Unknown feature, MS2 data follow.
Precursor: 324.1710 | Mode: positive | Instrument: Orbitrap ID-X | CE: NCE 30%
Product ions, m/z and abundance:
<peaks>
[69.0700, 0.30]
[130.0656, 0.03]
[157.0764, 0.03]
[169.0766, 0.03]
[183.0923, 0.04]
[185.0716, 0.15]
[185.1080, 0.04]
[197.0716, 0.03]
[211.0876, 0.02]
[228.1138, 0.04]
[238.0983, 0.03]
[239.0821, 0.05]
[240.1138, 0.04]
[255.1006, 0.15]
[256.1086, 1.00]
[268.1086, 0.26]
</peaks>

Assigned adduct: [M+H]+. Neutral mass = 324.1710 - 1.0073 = 323.1637 Da.
Exam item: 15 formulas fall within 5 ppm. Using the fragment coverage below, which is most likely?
C10H23FN7O2P +0.7 ppm, 90%
C19H21N3O2 +1.1 ppm, 100%
C9H19F2N9O2 +2.3 ppm, 92%
C14H22ClN7 +3.7 ppm, 97%
C19H21N3O2 is favoured by the fragmentation data (+1.1 ppm; RDBE 11).
Given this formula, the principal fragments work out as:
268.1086 C15H14N3O2+, loss of C4H8
256.1086 C14H14N3O2+, loss of C5H8
255.1006 C14H13N3O2+, loss of C5H9
185.0716 C11H9N2O+, loss of C8H13NO
69.0700 C5H9+, loss of C14H13N3O2
Assigned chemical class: Amino acids, peptides, and analogues
What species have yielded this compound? Aspergillus ruber, Aspergillus amstelodami and others
Identified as neoechinulin A (C19H21N3O2); SMILES: C=CC(C)(C)c1[nH]c2ccccc2c1C=C1NC(=O)C(C)NC1=O
